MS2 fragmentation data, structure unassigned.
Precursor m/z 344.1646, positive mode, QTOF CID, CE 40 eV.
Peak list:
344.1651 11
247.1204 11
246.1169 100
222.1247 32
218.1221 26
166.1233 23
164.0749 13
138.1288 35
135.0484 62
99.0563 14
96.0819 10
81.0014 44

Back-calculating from [M+H]+, 344.1646 - 1.0073 yields a neutral mass of 343.1573 Da.
There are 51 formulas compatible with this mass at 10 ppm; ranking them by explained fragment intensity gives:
C14H23FN5O2P 0.0 ppm, 97%
C15H25N3O4S +2.2 ppm, 94%
C10H26ClN7O2S +4.7 ppm, 91%
C16H18FN7O +4.8 ppm, 86%
Result: C15H25N3O4S (+2.2 ppm, RDBE 5). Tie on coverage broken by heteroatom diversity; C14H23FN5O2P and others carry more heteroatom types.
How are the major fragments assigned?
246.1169 C11H20NO3S+, loss of C4H6N2O
222.1247 C11H16N3O2+, loss of C4H10O2S
138.1288 C9H16N+, loss of C6H10N2O4S
135.0484 C5H11O2S+, loss of C10H15N3O2
81.0014 CH5O2S+, loss of C14H21N3O2
Structural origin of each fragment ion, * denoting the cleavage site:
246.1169 *C(=O)C1CCN(CC(C)CS(C)(=O)=O)CC1
222.1247 *CN1CCC(C(=O)Nc2cc(C)on2)CC1
138.1288 *CC(C)CN1CCC(*)CC1
135.0484 *CC(C)CS(C)(=O)=O
ID: Cc1cc(NC(=O)C2CCN(CC(C)CS(C)(=O)=O)CC2)no1  FORMULA: C15H25N3O4S
